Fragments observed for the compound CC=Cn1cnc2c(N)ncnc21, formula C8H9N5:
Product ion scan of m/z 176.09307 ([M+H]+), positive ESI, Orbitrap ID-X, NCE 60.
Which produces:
intense [above 30% of base peak]	136.06171 [C5H6N5+] 86.00336 119.03508 [C5H3N4+]
moderate [5-30%]	94.03980 105.04456 109.05075 132.05556 92.02413 176.09332 [C8H10N5+] 67.02888
faint [below 5%]	41.03852 [C3H5+] 78.03364 159.06663 [C8H7N4+] 80.04929
